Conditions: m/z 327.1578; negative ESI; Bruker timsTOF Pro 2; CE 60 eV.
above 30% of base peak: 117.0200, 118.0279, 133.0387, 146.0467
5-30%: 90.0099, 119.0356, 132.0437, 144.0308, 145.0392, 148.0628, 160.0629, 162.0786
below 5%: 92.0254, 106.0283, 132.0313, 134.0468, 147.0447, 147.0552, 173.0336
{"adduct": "[M-H]-", "formula": "C16H20N6O2", "smiles": "N(C)(CC(=O)NC(C)c1cc(C)oc1C)c1ncnc2nc[nH]c12"}
